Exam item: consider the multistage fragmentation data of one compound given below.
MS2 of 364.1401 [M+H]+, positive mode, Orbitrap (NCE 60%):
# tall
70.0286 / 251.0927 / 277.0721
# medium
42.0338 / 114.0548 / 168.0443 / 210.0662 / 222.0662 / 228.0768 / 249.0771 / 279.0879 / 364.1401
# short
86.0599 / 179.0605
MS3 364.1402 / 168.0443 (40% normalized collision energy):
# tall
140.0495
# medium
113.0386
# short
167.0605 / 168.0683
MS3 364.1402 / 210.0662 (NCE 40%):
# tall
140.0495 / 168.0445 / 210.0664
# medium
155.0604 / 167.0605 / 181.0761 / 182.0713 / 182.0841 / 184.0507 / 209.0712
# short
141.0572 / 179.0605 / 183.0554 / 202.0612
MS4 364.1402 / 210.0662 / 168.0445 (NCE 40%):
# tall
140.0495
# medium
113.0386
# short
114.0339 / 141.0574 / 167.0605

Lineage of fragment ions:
C19H18N5O3+, minus C7H10N2O2 gives C12H8N3O+, minus CH2N2 gives C11H6NO+
MolecularFormula: C19H17N5O3. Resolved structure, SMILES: Nc1nc2cc(-c3ccc4ncc(C(=O)N5CCOCC5)n4c3)ccc2o1. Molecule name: Serabelisib.
